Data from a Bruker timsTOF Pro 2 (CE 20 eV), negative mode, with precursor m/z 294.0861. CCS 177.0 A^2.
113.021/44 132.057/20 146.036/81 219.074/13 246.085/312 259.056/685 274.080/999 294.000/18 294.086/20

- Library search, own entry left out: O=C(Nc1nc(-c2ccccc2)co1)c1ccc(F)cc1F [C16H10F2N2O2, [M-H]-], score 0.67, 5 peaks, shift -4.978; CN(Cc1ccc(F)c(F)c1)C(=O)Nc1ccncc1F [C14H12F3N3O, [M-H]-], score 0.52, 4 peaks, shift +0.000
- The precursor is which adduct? [M-H]-
- Formulas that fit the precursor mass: C9H18N3O6P (+0.2 ppm), C14H12F3N3O (+0.4 ppm), C11H13F4N3O2 (-3.4 ppm), C8H15ClFN7O2 (-8.8 ppm); 35 CHNOPSFCl formulas within 10 ppm
- Provide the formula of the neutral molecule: C14H12F3N3O
- Identify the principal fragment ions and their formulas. 274.080 C14H10F2N3O-; 259.056 C13H7F2N3O-; 246.085 C13H10F2N3-; 146.036 C7H4N3O-; 113.021 C6H3F2-
- Top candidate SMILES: CN(CC(=O)Nc1cc(F)cc(F)c1)c1ncccc1F
